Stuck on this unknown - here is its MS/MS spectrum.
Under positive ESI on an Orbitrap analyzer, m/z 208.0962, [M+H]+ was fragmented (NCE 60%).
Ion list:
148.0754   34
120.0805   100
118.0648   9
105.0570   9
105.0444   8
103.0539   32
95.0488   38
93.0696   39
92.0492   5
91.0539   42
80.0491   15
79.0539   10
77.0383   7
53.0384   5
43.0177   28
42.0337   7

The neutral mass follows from [M+H]+ as 208.0962 - 1.0073 = 207.0889 Da.
Within 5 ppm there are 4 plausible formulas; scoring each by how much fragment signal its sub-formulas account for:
C6H14ClN5O +1.1 ppm, 10%
C9H15F2NS -1.9 ppm, 19%
C5H14N5O2P +2.0 ppm, 85%
C11H13NO3 -3.0 ppm, 98%
Fragment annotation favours C11H13NO3, with a -3.0 ppm error and RDBE of 6.
Top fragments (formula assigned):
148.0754 C9H10NO+, loss of C2H4O2
120.0805 C8H10N+, loss of C3H4O3
105.0570 C7H7N+, loss of C4H7O3
103.0539 C8H7+, loss of C3H7NO3
93.0696 C7H9+, loss of C4H5NO3
91.0539 C7H7+, loss of C4H7NO3
43.0177 C2H3O+, loss of C9H11NO2
Proposed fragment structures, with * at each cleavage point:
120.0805 *Nc1c(*)cc(C)cc1C
103.0539 *c1cc(C)cc(C)c1*
Hit: 2-acetamido-3,5-dimethylbenzoic acid, C11H13NO3, CC(=O)Nc1c(C)cc(C)cc1C(=O)O
